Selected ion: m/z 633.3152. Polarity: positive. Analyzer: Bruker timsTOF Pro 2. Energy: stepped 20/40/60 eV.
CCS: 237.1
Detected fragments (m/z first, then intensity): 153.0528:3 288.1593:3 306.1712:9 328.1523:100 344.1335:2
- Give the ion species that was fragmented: [2M+Na]+
- So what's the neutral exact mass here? 305.1627
- From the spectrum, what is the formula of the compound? C17H23NO4
- Main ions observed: 328.1523 C17H23NNaO4+
- Ring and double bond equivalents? 7
- Resolved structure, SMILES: CCC(CNC(=O)C1CCCCO1)(C(=O)O)c1ccccc1
